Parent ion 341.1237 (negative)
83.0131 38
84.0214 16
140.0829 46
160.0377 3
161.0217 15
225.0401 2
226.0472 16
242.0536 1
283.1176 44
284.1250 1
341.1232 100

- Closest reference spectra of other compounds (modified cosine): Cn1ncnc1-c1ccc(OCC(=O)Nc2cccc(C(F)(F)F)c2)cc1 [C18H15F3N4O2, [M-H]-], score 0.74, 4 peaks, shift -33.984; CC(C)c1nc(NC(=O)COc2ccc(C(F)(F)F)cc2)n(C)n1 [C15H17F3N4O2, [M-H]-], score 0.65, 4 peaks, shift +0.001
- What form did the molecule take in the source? [M-H]-
- Provide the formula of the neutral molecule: C15H17F3N4O2
- Major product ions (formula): 283.1176 C13H14F3N4-; 160.0377 C7H5F3N-; 140.0829 C6H10N3O-; 84.0214 C2H2N3O-
- SMILES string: CC(C)(C)n1ncn(CC(=O)Nc2ccc(C(F)(F)F)cc2)c1=O
- Compound: 2-(1-tert-butyl-5-oxo-4,5-dihydro-1H-1,2,4-triazol-4-yl)-N-[4-(trifluoromethyl)phenyl]acetamide
- MS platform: Bruker timsTOF Pro 2
- Which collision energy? stepped 20/40/60 eV
- Collision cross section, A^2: 180.3
